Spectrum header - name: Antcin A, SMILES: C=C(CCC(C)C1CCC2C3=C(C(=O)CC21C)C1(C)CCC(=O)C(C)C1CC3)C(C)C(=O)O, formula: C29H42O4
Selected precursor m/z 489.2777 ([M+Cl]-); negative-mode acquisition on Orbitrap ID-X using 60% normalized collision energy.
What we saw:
HIGH (> 30 %)	283.1104,393.2788 [C27H37O2-],409.3125 [C28H41O2-]
